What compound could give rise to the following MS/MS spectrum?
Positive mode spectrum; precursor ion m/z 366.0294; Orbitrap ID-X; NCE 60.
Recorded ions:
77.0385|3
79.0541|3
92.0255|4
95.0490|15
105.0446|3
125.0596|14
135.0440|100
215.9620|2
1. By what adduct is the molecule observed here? [M+H]+
2. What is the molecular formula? C17H13Cl2NO4
3. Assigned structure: c12c(Cl)ccc(Cl)c1C(O)(CC(=O)c1ccc(OC)cc1)C(=O)N2
4. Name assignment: YK-4-279
